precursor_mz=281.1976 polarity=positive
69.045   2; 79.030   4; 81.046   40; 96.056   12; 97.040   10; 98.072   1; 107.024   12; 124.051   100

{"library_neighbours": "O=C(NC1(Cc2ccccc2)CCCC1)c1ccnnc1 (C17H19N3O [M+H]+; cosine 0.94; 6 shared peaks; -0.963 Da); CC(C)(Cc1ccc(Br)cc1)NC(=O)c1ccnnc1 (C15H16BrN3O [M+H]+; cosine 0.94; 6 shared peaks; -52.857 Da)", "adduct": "[M+H]+", "formula": "C14H24N4O2", "fragments": "124.051 C5H6N3O+; 107.024 C5H3N2O+; 97.040 C4H5N2O+; 96.056 C4H6N3+; 81.046 C4H5N2+; 79.030 C4H3N2+", "smiles": "CCC(C)n1ncc(NC(=O)NC2CCOCC2)c1C", "instrument": "Bruker timsTOF Pro 2", "collision_energy": "60 eV", "ccs": "176.8"}
